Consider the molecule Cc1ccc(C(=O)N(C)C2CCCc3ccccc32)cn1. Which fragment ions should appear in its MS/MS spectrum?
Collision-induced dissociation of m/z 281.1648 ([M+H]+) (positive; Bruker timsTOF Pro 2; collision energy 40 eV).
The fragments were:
78.034 / 5 (C5H4N+)
91.054 / 4 (C7H7+)
92.050 / 9 (C6H6N+)
93.057 / 6 (C6H7N+)
94.065 / 58 (C6H8N+)
106.065 / 3
110.060 / 5 (C6H8NO+)
122.060 / 63 (C7H8NO+)
131.086 / 12 (C10H11+)
149.072 / 10 (C8H9N2O+)
151.087 / 100 (C8H11N2O+)
160.113 / 15 (C11H14N+)
Collision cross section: 169.2
